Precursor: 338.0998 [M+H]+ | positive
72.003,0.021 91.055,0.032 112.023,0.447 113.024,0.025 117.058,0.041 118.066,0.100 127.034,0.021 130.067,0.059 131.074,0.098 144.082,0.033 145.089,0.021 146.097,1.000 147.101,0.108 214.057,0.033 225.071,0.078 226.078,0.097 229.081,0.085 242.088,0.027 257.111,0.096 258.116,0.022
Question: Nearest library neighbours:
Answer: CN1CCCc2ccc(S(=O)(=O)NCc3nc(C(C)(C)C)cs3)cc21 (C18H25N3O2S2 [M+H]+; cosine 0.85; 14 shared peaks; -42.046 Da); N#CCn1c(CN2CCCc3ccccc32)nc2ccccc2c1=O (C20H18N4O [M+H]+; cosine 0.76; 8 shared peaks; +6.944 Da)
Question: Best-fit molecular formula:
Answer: C15H19N3O2S2
Question: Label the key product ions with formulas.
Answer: 226.078 C10H14N2O2S+, 146.097 C10H12N+, 131.074 C9H9N+, 118.066 C8H8N+, 112.023 C5H6NS+
Question: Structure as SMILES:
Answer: Cc1csc(CNS(=O)(=O)c2ccc3c(c2)N(C)CCC3)n1
Question: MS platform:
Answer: Bruker timsTOF Pro 2
Question: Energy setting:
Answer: 40 eV
Question: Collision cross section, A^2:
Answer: 181.7
